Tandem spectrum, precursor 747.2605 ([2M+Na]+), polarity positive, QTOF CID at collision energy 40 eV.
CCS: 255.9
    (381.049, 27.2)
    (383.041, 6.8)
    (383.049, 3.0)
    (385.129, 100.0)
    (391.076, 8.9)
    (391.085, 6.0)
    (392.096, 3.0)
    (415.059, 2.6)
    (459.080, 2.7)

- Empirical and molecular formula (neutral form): C18H17F3N4O
